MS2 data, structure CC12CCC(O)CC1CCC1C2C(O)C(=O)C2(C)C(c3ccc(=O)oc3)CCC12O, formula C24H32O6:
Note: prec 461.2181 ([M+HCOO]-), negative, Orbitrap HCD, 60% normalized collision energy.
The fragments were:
Ion m/z: 44.9978,277.1437,335.1997,397.2040
Int.: 999,66,41,35
